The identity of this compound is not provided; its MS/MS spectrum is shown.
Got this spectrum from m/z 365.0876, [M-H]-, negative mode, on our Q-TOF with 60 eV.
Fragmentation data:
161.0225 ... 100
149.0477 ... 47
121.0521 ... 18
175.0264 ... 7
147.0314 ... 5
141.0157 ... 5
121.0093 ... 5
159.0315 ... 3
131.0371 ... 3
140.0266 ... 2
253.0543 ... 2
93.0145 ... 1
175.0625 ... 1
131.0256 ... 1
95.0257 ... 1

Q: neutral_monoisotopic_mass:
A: 366.0940
Q: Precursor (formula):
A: C16H12F3N4O3-
Q: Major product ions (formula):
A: 175.0264 C7H3N4O2-, 161.0225 C7H4F3O-, 147.0314 C6H3N4O-, 141.0157 C7H3F2O-, 121.0521 C5H5N4-
Q: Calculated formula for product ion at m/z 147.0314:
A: C6H3N4O-
Q: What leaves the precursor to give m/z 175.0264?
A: C9H9F3O
Q: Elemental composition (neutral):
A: C16H13F3N4O3
Q: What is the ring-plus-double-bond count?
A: 11
Q: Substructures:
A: amide, benzene ring, furan, trifluoromethyl
Q: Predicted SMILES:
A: CC(Oc1ccccc1C(F)(F)F)C(=O)Nc1nnc(-c2ccoc2)[nH]1
